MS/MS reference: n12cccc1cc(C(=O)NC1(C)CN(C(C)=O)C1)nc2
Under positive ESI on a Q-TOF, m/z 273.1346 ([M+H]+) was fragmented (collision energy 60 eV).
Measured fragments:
above 30% of base peak: 117.0453 90.0343
5-30%: 144.0564
below 5%: 145.0404
